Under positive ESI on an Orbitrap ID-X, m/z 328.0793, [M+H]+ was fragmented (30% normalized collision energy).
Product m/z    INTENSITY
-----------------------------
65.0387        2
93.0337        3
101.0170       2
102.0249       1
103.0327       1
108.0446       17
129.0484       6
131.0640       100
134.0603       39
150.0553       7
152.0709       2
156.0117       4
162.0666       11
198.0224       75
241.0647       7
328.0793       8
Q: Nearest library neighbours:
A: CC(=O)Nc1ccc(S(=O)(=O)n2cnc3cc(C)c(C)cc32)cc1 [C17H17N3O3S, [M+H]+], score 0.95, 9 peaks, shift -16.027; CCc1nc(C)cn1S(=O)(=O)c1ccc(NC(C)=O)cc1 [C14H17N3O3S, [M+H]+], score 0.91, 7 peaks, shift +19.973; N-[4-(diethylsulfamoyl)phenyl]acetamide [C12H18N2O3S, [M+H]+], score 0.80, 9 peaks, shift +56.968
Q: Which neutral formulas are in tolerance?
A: C13H9N7O4 (+1.3 ppm), C13H17N3O3S2 (+2.7 ppm), C10H13ClF3N5O2 (+3.2 ppm), C15H16Cl2FN3 (+4.6 ppm); 38 CHNOPSFCl formulas within 5 ppm
Q: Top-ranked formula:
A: C13H17N3O3S2
Q: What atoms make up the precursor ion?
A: C13H18N3O3S2+
Q: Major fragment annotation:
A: 241.0647 C10H13N2O3S+, 198.0224 C8H8NO3S+, 156.0117 C6H6NO2S+, 134.0603 C8H8NO+, 131.0640 C5H11N2S+, 129.0484 C5H9N2S+
Q: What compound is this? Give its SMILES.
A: CCSC1=NCCN1S(=O)(=O)c1ccc(NC(C)=O)cc1
